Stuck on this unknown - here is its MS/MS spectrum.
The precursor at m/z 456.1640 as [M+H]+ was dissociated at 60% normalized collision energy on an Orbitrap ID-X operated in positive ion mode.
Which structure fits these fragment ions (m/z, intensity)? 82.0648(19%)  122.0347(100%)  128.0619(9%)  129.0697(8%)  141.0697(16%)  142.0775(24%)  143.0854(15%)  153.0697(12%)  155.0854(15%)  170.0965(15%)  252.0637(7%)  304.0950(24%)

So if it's [M+H]+, the molecule itself is 456.1640 - 1.0073 = 455.1567 Da.
formula_candidates=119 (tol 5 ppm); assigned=C23H20F3N5O2; error=-0.4 ppm; rdbe=15
With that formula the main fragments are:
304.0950 C17H13F3NO+, loss of C6H8N4O
143.0854 C11H11+, loss of C12H10F3N5O2
141.0697 C11H9+, loss of C12H12F3N5O2
122.0347 C5H4N3O+, loss of C18H17F3N2O
82.0648 C5H8N+, loss of C18H13F3N4O2
Formula C23H20F3N5O2 - structure O=C(Nc1cccnn1)N1CCC(=Cc2cccc(Oc3ccc(C(F)(F)F)cn3)c2)CC1.
Compound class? Ethers
